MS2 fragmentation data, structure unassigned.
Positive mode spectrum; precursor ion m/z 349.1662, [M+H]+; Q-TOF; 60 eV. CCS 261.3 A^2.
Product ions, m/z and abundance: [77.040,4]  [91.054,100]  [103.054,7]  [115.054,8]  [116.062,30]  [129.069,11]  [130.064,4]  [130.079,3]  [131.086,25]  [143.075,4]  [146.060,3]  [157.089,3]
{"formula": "C20H20N4O2", "smiles": "CC1c2ccccc2CCN1C(=O)CCn1nnc2ccccc2c1=O"}
